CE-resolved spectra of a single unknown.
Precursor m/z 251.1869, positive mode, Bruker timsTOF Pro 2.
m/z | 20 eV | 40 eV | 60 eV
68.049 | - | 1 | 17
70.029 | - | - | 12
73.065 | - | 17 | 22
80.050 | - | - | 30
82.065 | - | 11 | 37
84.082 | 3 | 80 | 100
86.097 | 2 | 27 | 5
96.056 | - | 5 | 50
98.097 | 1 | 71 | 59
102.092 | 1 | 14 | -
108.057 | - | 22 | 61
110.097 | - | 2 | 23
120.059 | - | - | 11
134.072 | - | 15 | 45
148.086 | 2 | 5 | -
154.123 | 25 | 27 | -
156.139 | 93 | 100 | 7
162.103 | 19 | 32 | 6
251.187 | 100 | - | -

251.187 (C13H23N4O+) rules the low-energy spectrum, and 84.082 (C5H10N+) rules the high-energy one.
1. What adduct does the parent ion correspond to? [M+H]+
2. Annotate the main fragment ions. 162.103 C9H12N3+; 156.139 C9H18NO+; 154.123 C9H16NO+; 134.072 C7H8N3+; 110.097 C7H12N+; 108.057 C5H6N3+; 102.092 C5H12NO+; 98.097 C6H12N+
3. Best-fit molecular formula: C13H22N4O
4. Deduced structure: CCC(O)CN1CCC(Nc2cccnn2)CC1
